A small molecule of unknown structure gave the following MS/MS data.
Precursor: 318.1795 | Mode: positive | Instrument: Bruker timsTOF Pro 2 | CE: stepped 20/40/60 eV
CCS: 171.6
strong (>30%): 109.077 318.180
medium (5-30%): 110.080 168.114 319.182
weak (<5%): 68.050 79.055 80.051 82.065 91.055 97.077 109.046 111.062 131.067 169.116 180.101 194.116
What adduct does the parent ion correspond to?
[M+H]+
Give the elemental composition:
C15H22F3N3O
Deduced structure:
Cc1cc(C)n(CC(=O)N(C)C2CCCCC2C(F)(F)F)n1
